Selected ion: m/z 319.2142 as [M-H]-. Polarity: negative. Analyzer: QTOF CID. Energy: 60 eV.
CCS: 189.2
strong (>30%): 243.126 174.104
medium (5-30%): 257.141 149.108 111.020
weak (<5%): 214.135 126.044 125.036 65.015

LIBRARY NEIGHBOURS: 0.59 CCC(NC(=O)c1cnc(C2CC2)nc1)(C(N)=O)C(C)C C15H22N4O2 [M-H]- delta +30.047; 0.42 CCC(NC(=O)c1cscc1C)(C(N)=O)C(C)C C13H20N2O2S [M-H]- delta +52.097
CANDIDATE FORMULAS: C17H28N4O2 (+0.8 ppm), C17H36OS2 (+2.2 ppm), C12H29ClN8 (+3.5 ppm), C16H33ClN2O2 (-4.9 ppm); 13 CHNOPSFCl formulas within 10 ppm
FORMULA: C17H28N4O2
SMILES: CCC(NC(=O)c1cc(C2CCCCC2)n[nH]1)(C(N)=O)C(C)C
